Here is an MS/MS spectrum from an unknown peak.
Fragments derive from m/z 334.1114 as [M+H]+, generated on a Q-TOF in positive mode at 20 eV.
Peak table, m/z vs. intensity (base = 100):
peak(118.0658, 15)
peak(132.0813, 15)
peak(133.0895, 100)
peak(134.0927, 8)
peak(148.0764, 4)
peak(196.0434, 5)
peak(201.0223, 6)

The [M+H]+ assignment implies a neutral mass of 334.1114 - 1.0073 = 333.1041 Da.
Formula: C17H19NO4S, +1.9 ppm, RDBE 9 (one of 69 candidates at 10 ppm).
The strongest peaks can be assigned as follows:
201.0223 C8H9O4S+, loss of C9H11N
196.0434 C9H10NO2S+, loss of C8H10O2
133.0895 C9H11N+, loss of C8H9O4S
132.0813 C9H10N+, loss of C8H10O4S
118.0658 C8H8N+, loss of C9H12O4S
Suggested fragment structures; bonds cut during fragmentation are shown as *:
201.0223 *S(=O)(=O)c1ccc(OC)cc1OC
196.0434 *S(=O)(=O)N1c2ccccc2CC1C
133.0895 *N1c2ccccc2CC1C
132.0813 *N1c2ccccc2CC1C
Note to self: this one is COc1ccc(S(=O)(=O)N2c3ccccc3CC2C)c(OC)c1, C17H19NO4S.
